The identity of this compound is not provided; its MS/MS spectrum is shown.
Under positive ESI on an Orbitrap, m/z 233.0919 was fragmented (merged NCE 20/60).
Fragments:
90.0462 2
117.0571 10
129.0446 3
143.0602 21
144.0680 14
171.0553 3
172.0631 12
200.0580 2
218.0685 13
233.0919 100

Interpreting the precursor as [M+H]+ gives M = 233.0919 - 1.0073, i.e. 232.0846 Da.
Q: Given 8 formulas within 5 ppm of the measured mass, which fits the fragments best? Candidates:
C10H14F2N2S +0.2 ppm, 31%
C12H12N2O3 -0.7 ppm, 100%
C6H13N6O2P +3.7 ppm, 67%
Given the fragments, C12H12N2O3 is the most plausible formula (-0.7 ppm; RDBE 8).
What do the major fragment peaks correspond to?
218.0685 C11H10N2O3+, loss of a methyl radical (CH3)
172.0631 C10H8N2O+, loss of C2H5O2
171.0553 C10H7N2O+, loss of C2H6O2
144.0680 C9H8N2+, loss of C3H5O3
143.0602 C9H7N2+, loss of C3H6O3
The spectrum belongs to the C12H12N2O3 compound COc1ccc(C)cc1-n1cnc(C(=O)O)c1.
